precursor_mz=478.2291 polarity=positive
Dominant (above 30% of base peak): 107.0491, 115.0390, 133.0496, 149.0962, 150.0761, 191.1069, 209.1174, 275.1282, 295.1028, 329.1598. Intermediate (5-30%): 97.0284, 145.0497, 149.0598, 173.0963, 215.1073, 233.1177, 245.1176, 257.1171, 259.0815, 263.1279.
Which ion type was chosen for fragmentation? [M+NH4]+
Possible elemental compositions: C31H25FN2O (+0.4 ppm), C21H32O11 (+1.8 ppm), C21H34FN2O4PS (-1.8 ppm), C20H27F3N4O5 (+4.2 ppm), C26H28N4O2S (+4.3 ppm); 104 CHNOPSFCl formulas within 5 ppm
Formula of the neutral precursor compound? C21H32O11
Annotate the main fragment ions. 149.0962 C10H13O+; 133.0496 C5H9O4+; 115.0390 C5H7O3+
Compound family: Lipids and lipid-like molecules > Fatty Acyls > Fatty acyl glycosides
Biosynthetic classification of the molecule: Shikimates and Phenylpropanoids; Phenylethanoids (C6-C2)
SMILES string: O(CC1OC(OC(C)CCc2ccc(O)cc2)C(O)C(O)C1O)C1OCC(O)(CO)C1O
Instrument: Orbitrap ID-X
Which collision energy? NCE 15
